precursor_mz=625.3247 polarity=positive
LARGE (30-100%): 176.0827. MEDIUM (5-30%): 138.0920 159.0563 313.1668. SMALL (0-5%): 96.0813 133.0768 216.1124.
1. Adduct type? [2M+H]+
2. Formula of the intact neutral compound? C17H20N4O2
3. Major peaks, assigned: 313.1668 C17H21N4O2+, 176.0827 C9H10N3O+, 159.0563 C9H7N2O+, 138.0920 C8H12NO+, 133.0768 C8H9N2+
4. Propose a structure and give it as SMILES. c1(C)noc(C)c1C(C)(C)NC(=O)c1ccc2c(c1)ncn2C
5. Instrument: Bruker timsTOF Pro 2
6. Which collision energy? 60 eV
7. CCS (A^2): 241.9
